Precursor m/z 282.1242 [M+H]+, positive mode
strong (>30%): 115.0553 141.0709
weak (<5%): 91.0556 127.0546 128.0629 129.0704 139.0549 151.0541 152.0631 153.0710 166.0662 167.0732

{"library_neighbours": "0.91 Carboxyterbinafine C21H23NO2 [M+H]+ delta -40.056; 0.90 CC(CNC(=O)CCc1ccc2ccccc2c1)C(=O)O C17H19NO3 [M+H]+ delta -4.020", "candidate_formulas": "C16H15N3O2 (+1.8 ppm), C14H20NO3P (-4.1 ppm), C11H21FNO4P (-8.2 ppm), C12H21ClFNO3 (-8.8 ppm), C10H20ClN3O4 (+9.6 ppm); 21 CHNOPSFCl formulas within 10 ppm", "formula": "C16H15N3O2", "fragments": "141.0709 C11H9+, 139.0549 C11H7+, 129.0704 C10H9+, 128.0629 C10H8+, 127.0546 C10H7+", "name": "N-methyl-2-{5-[(naphthalen-2-yl)methyl]-1,2,4-oxadiazol-3-yl}acetamide", "smiles": "CNC(=O)Cc1noc(Cc2ccc3ccccc3c2)n1", "instrument": "Bruker timsTOF Pro 2", "collision_energy": "60 eV", "ccs": "167.3"}
